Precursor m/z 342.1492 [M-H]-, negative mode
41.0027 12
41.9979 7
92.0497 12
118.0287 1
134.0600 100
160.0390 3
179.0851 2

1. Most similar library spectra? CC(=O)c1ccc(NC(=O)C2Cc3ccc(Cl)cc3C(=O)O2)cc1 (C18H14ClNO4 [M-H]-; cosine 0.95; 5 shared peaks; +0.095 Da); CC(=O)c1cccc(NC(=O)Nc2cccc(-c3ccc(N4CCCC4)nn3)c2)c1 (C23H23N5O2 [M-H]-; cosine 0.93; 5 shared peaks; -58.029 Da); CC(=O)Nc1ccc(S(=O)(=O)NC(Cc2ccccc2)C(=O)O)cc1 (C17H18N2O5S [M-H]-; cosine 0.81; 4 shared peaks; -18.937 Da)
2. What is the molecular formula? C23H21NO2
3. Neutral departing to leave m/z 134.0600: C15H12O
4. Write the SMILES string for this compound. CC(=O)c1cccc(NC(=O)c2ccccc2CCc2ccccc2)c1
5. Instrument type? Orbitrap ID-X
6. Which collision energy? 60% (normalized)
